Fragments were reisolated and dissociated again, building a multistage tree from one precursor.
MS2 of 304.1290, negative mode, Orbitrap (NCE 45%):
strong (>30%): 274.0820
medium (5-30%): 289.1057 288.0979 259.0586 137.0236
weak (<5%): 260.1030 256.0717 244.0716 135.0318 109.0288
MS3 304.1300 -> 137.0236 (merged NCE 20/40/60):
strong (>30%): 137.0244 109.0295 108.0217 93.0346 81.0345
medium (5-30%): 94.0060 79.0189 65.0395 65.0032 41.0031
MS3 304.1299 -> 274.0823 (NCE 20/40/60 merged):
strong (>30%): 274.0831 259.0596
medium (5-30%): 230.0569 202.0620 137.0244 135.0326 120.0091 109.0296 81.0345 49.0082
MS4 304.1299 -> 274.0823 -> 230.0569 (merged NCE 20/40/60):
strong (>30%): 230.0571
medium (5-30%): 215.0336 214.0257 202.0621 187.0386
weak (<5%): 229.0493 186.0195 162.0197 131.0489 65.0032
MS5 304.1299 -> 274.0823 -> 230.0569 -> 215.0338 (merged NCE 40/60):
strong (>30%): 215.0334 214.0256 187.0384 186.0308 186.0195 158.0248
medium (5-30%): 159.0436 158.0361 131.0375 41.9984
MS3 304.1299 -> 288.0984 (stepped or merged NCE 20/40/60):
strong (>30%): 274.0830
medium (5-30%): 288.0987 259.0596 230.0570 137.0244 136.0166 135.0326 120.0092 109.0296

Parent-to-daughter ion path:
C15H18N3O4- -(C2H6)-> C13H12N3O4-
C15H18N3O4- -(CH4)-> C14H14N3O4-
Question: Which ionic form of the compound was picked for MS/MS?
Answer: [M-H]-
Question: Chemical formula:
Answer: C15H19N3O4
Question: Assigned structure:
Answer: COc1cc(C(=O)Nc2cc(C)nn2C)cc(OC)c1OC
